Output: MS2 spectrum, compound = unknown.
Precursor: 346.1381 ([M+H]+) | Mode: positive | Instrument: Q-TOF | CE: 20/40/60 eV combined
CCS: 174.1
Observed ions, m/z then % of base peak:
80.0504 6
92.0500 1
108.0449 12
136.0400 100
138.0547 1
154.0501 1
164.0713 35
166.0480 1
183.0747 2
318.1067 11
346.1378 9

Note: [M+H]+ assumed; M = 346.1381 - 1.0073 = 345.1308 Da.
A 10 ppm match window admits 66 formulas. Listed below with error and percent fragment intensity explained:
C15H18F3N3O3 +2.3 ppm, 100%
C13H15N9O3 +3.0 ppm, 100%
C17H19N3O5 -4.8 ppm, 100%
Fragments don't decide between C15H18F3N3O3 and C13H15N9O3 here. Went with C15H18F3N3O3 (+2.3 ppm, RDBE 7).
Main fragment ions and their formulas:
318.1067 C13H15F3N3O3+, loss of ethylene (C2H4)
108.0449 C6H6NO+, loss of C9H13F3N2O2
For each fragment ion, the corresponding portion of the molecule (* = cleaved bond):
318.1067 *Oc1nc(C)ccc1C(=O)N1CC(C(N)=O)C(C(F)(F)F)C1
108.0449 *Oc1nc(C)ccc1*
It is (3S,4S)-1-(2-ethoxy-6-methylpyridine-3-carbonyl)-4-(trifluoromethyl)pyrrolidine-3-carboxamide, C15H18F3N3O3; SMILES string CCOc1nc(C)ccc1C(=O)N1CC(C(N)=O)C(C(F)(F)F)C1.
Stereochemistry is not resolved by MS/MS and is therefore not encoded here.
